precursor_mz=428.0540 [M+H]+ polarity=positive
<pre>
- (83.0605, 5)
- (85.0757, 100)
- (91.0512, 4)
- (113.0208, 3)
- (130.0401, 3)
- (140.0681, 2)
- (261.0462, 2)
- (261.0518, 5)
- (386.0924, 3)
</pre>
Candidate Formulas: C15H17F3NO6PS (+0.2 ppm), C17H15F2N3O4S2 (-1.1 ppm), C22H9N3O7 (+6.3 ppm); 276 CHNOPSFCl formulas within 10 ppm
Formula: C17H15F2N3O4S2
Fragments: 85.0757 C4H9N2+; 83.0605 C4H7N2+
Smiles: N#Cc1ccccc1S(=O)(=O)N1CCN(S(=O)(=O)c2cc(F)ccc2F)CC1
Instrument: Bruker timsTOF Pro 2
Collision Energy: 40 eV
Ccs: 184.7
